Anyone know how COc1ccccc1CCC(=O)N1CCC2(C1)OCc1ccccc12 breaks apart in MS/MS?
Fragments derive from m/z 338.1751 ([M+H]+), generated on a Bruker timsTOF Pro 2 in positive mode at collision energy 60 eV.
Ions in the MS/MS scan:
{"mz": [77.0392, 79.0550, 91.0550, 93.0710, 103.0552, 105.0707, 115.0549, 117.0706, 121.0656, 127.0548, 128.0629, 129.0706, 131.0863, 135.0813, 141.0705, 143.0737, 156.0814, 158.0973], "i": [5, 3, 100, 6, 7, 12, 9, 4, 27, 8, 17, 44, 11, 5, 5, 26, 4, 24], "label": ["C6H5+", "C6H7+", "C7H7+", "C7H9+", "C8H7+", "C8H9+", "C9H7+", "C9H9+", "C8H9O+", "C10H7+", "C10H8+", "C10H9+", "C10H11+", "C9H11O+", "C11H9+", "C10H9N+", "C11H10N+", "C11H12N+"]}
